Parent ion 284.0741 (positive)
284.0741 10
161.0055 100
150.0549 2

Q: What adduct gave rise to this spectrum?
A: [M+H-H2O]+
Q: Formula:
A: C16H15NO3S
Q: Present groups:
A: amide; alcohol; benzene ring; furan; thiophene
Q: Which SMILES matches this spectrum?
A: CC(O)(CNC(=O)c1cc2ccccc2s1)c1ccco1
Q: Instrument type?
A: Orbitrap ID-X
Q: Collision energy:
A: NCE 20%
